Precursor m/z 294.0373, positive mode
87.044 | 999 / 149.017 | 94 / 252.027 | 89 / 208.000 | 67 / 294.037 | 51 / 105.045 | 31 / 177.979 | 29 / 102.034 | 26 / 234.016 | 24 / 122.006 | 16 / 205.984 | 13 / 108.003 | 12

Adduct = [M+H]+
Formula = C12H11N3O2S2
Precursor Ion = C12H12N3O2S2+
Fragments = 252.027 C10H10N3OS2+, 208.000 C8H6N3S2+, 87.044 C4H7O2+
Smiles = CC(=O)OCCSc1nnc2sc3ccccc3n12
Instrument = Bruker timsTOF Pro 2
Collision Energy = stepped 20/40/60 eV
Ccs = 157.8
